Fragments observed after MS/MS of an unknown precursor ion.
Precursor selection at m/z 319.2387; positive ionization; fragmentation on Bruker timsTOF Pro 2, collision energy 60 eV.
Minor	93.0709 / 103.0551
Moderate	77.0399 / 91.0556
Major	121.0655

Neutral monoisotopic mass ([M+H]+): 319.2387 - 1.0073 = 318.2314 Da
Neutral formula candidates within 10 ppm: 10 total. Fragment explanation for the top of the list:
C12H30N8S 0.0 ppm, 79%
C16H31FN2O3 -1.4 ppm, 100%
C19H30N2O2 +2.2 ppm, 100%
C14H31ClN6 +4.9 ppm, 78%
C12H27FN8O +7.0 ppm, 22%
Tied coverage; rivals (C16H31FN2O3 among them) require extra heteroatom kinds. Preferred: C19H30N2O2, +2.2 ppm, RDBE 6.
Observed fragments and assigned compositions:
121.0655 C8H9O+, loss of C11H22N2O
103.0551 C8H7+, loss of C11H24N2O2
91.0556 C7H7+, loss of C12H24N2O2; benzyl/tropylium
77.0399 C6H5+, loss of C13H26N2O2; phenyl
These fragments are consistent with (2S,4S)-1,2-dimethyl-N-[(2-methyl-4-propoxyphenyl)methyl]piperidine-4-carboxamide, C19H30N2O2 (CCCOc1ccc(CNC(=O)C2CCN(C)C(C)C2)c(C)c1).
